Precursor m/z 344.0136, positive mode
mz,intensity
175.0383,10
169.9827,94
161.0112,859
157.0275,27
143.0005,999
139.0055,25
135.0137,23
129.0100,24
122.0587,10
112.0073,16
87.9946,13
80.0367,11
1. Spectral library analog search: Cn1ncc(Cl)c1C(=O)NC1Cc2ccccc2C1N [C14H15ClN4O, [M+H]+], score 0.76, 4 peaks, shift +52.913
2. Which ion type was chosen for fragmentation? [M+H]+
3. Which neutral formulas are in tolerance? C12H11Cl2N5OS (+0.5 ppm), C13H8F2NO6P (+1.7 ppm), C12H13ClF3NOS2 (-4.6 ppm); 53 CHNOPSFCl formulas within 5 ppm
4. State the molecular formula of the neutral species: C12H11Cl2N5OS
5. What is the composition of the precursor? C12H12Cl2N5OS+
6. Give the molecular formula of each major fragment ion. 169.9827 C7H5ClNS+; 143.0005 C5H4ClN2O+
7. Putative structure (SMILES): Cn1cc(Cl)c(C(=O)NNC(=S)Nc2cccc(Cl)c2)n1
8. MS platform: Orbitrap ID-X
9. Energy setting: NCE 60%
